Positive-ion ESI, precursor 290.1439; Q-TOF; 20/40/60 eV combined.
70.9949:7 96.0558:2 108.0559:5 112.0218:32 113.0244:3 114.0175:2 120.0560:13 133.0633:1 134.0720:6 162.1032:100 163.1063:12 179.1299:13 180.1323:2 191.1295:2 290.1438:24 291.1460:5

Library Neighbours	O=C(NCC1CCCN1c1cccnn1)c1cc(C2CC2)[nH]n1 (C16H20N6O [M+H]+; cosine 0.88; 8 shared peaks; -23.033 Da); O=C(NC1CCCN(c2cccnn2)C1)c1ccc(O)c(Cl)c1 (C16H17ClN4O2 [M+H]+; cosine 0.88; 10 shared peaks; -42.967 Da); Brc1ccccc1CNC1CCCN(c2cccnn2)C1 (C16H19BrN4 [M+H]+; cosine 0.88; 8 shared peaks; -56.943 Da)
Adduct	[M+H]+
Candidate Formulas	C9H22F2N3O3P (-0.2 ppm), C14H19N5S (+1.8 ppm), C8H21F2N5O2S (-6.2 ppm), C16H20ClN3 (+7.1 ppm); 19 CHNOPSFCl formulas within 10 ppm
Formula	C14H19N5S
Precursor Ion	C14H20N5S+
Smiles	Cc1ncc(CNCC2CCCN2c2cccnn2)s1
